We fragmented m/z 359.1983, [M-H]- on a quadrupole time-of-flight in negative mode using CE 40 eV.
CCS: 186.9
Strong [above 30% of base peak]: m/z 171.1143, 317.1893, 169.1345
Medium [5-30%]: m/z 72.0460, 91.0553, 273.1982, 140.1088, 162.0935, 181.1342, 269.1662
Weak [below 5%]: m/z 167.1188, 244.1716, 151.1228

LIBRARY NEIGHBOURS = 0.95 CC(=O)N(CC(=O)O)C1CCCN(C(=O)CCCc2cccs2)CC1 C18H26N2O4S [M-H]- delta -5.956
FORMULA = C20H28N2O4
FRAGMENTS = 317.1893 C18H25N2O3-; 273.1982 C17H25N2O-; 171.1143 C8H15N2O2-; 169.1345 C9H17N2O-; 162.0935 C10H12NO-; 140.1088 C8H14NO-; 91.0553 C7H7-; 72.0460 C3H6NO-
NEUTRAL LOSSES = C2H2O (ketene) to 317.1893
SMILES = CC(=O)N(CC(=O)O)C1CCCN(C(=O)CCCc2ccccc2)CC1
